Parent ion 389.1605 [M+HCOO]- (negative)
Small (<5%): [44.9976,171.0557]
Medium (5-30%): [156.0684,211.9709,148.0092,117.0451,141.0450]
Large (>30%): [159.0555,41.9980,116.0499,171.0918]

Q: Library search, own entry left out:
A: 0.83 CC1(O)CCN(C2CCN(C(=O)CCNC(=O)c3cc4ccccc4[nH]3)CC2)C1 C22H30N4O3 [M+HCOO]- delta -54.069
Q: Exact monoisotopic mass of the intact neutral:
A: 344.1637
Q: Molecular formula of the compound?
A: C21H20N4O
Q: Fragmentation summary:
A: 171.0918 C11H11N2-, 159.0555 C9H7N2O-, 156.0684 C10H8N2-, 116.0499 C8H6N-, 41.9980 CNO-
Q: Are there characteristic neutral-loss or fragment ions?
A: 41.9980 = cyanate
Q: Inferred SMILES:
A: Cn1nccc1-c1ccc(CCNC(=O)c2cc3ccccc3[nH]2)cc1
Q: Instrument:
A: Orbitrap ID-X
Q: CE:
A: 60% (normalized)
